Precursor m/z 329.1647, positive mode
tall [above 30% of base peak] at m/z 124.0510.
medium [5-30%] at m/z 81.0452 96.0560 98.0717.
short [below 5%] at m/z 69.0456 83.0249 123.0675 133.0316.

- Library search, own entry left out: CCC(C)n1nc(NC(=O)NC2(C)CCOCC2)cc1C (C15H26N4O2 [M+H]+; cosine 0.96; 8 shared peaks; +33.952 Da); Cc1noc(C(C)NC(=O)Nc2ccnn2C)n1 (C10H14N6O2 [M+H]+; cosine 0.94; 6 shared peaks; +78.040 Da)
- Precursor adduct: [M+H]+
- Neutral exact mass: 328.1569
- Formulas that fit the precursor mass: C14H24N4O3S (+1.6 ppm), C11H23ClF2N6O (-4.8 ppm), C13H28O7S (+5.6 ppm), C14H27ClF2N2S (+6.9 ppm), C17H26FO3P (-8.9 ppm); 43 CHNOPSFCl formulas within 10 ppm
- Elemental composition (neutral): C14H24N4O3S
- What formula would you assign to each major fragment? 124.0510 C5H6N3O+; 98.0717 C4H8N3+; 96.0560 C4H6N3+
- Fragment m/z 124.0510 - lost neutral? C9H19NO2S
- Groups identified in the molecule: sulfone; urea; pyrazole
- Annotation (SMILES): CCC(C)n1nc(NC(=O)NC2(C)CCS(=O)(=O)C2)cc1C
- Name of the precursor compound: 3-[1-(butan-2-yl)-5-methyl-1H-pyrazol-3-yl]-1-(3-methyl-1,1-dioxo-1lambda6-thiolan-3-yl)urea
- Which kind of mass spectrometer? Bruker timsTOF Pro 2
- Which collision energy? 60 eV
- Collision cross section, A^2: 178.3
